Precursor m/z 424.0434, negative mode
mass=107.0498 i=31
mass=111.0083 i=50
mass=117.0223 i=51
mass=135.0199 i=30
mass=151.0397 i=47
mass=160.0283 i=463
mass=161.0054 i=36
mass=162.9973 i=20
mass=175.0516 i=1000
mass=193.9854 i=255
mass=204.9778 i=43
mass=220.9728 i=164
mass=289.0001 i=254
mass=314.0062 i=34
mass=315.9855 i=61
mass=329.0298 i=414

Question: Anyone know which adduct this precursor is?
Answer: [M-H]-
Question: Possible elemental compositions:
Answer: C20H15N3O4S2 (+0.7 ppm), C11H13ClFN7O8 (+2.0 ppm), C15H15F4N3O3S2 (+3.7 ppm), C16H14F2N5O3PS (-3.8 ppm), C10H13F5N5O6P (-4.0 ppm); 264 CHNOPSFCl formulas within 10 ppm
Question: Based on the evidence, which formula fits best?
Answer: C20H15N3O4S2
Question: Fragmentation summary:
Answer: 315.9855 C13H6N3O3S2-; 314.0062 C14H8N3O2S2-; 193.9854 C7H4N3S2-; 117.0223 C7H3NO-; 107.0498 C7H7O-
Question: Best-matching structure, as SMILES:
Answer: COc1ccc(C(=O)Nc2nc(-c3cccs3)c(NC(=O)c3ccco3)s2)cc1
Question: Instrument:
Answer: Bruker timsTOF Pro 2
Question: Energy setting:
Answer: 40 eV
Question: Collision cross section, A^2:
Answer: 204.0
